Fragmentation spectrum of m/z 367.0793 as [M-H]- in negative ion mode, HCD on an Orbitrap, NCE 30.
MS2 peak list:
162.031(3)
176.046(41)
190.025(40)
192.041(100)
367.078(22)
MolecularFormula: C16H12N6O5. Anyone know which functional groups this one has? nitro; benzene ring; imidazole. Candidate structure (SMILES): O=[N+]([O-])c1ccc2nc(COCc3nc4ccc([N+](=O)[O-])cc4[nH]3)[nH]c2c1.
